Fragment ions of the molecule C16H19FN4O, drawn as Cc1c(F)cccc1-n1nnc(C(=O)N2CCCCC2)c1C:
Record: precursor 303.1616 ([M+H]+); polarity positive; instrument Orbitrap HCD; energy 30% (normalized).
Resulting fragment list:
<moz>41.0385 69.0696 84.0805 112.0754 150.0712 162.0710 164.0868 176.0871 190.0659 190.1021 192.0817 201.1130 232.1369 275.1558</moz>
<rel_int>3 39 27 23 8 8 6 10 14 3 100 5 6 12</rel_int>
<label>"C3H5+" "C5H9+" "C5H10N+" "C6H10NO+" "" "" "" "" "" "" "" "C11H13N4+" "" ""</label>
